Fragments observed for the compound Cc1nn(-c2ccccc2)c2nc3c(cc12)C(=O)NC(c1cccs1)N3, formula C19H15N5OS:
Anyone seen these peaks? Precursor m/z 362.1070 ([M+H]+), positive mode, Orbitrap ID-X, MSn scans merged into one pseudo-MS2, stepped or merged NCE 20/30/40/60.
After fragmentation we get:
up to 5%: 77.0385 [C6H5+] 112.0214 [C5H6NS+] 168.0682 206.0714 [C13H8N3+] 345.0801 [C19H13N4OS+] | 5 to 30%: 128.0494 129.0447 155.0603 169.0760 181.0634 182.0713 223.0979 [C13H11N4+] 362.1065 [C19H16N5OS+] | over 30%: 196.0869 251.0925 [C14H11N4O+]
